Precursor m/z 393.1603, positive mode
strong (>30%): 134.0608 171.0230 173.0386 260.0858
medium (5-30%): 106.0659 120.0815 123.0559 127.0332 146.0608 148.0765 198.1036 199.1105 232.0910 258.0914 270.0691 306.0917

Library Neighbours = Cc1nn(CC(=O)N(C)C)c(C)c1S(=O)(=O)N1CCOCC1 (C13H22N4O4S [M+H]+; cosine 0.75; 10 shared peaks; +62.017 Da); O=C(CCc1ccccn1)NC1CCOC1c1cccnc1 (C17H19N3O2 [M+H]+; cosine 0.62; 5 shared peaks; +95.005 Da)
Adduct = [M+H]+
Candidate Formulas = C10H24Cl2F2N10 (-0.1 ppm), C15H25FN4O5S (+0.1 ppm), C19H25F4O2P (+0.5 ppm), C16H31Cl2FO5 (-0.6 ppm), C18H24N4O4S (+3.1 ppm); 132 CHNOPSFCl formulas within 10 ppm
Formula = C18H24N4O4S
Fragments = 306.0917 C14H16N3O3S+, 260.0858 C13H14N3OS+, 198.1036 C12H12N3+, 148.0765 C9H10NO+, 134.0608 C8H8NO+, 127.0332 C5H7N2S+, 120.0815 C8H10N+, 106.0659 C7H8N+
Smiles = Cc1nn(CC(=O)N(C)c2ccccc2)c(C)c1S(=O)(=O)N1CCOCC1
Instrument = Bruker timsTOF Pro 2
Collision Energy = 40 eV
Ccs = 194.6
